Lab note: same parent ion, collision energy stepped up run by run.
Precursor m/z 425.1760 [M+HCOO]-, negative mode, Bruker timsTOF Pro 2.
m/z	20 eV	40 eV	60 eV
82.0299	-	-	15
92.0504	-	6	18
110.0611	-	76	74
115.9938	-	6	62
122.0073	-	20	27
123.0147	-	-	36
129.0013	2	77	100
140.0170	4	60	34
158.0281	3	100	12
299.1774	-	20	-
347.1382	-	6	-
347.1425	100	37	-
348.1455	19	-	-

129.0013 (C5H5O2S-) becomes the base peak at high energy, while 347.1425 (C18H23N2O3S-) holds that role at low energy.
Peak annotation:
347.1425 C18H23N2O3S-, 299.1774 C18H23N2O2-, 158.0281 C6H8NO2S-, 140.0170 C6H6NOS-, 129.0013 C5H5O2S-, 123.0147 C6H5NS-, 122.0073 C6H4NS-, 115.9938 C4H4O2S-
Formula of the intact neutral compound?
C19H28N2O4S
Molecular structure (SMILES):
CCC(CCc1ccccc1)NC(=O)N1CC2C(OC)CS(=O)(=O)C2C1
